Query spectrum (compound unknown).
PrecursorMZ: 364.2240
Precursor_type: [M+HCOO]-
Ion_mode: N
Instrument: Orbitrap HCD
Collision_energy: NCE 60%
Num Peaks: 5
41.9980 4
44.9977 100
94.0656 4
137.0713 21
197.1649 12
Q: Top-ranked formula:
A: C18H29N3O2
Q: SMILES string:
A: C1CN(C(=O)c2[nH]c(C)cc2C)CCC1CC(=O)NCCCC
